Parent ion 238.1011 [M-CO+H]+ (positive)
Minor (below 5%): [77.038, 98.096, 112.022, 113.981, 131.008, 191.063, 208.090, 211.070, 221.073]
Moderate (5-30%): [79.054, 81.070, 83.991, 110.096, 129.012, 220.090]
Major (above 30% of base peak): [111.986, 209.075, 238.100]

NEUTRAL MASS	265.0885
FORMULA	C12H15N3O2S
PRECURSOR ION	C11H16N3OS+
FRAGMENTS	209.075 C10H13N2OS+; 129.012 C4H5N2OS+; 111.986 C4H2NOS+; 83.991 C3H2NS+; 81.070 C6H9+
GROUPS	amide, lactam, piperazine, thiazole
SMILES	C1(=O)CN(C(=O)c2cscn2)C2CCCCC2N1
INSTRUMENT	Bruker timsTOF Pro 2
COLLISION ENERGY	20/40/60 eV combined
CCS	150.5
